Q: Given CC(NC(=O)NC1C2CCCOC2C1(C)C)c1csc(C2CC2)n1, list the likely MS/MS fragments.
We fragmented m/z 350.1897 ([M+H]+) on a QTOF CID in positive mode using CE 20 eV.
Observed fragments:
Intense (over 30%):
152.053 350.190 169.080 195.059
Moderate (5 to 30%):
156.139
Faint (up to 5%):
154.050 199.145 171.076
